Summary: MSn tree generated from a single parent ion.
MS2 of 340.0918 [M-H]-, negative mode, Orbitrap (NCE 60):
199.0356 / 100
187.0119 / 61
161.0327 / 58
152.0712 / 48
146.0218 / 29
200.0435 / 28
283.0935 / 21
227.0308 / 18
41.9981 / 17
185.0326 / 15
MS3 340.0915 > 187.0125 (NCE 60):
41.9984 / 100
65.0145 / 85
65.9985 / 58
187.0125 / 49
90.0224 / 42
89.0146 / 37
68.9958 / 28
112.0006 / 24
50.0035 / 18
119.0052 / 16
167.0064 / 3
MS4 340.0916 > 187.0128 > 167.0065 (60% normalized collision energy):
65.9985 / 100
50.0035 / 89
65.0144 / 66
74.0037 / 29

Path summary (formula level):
C15H13F3N3O3- -(C8H11NO2)-> C7H2F3N2O- -(FH)-> C7HF2N2O-
{"formula": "C15H14F3N3O3", "smiles": "O=C(Nc1ccc(C(F)(F)F)nc1)c1coc(C2CCOCC2)n1"}
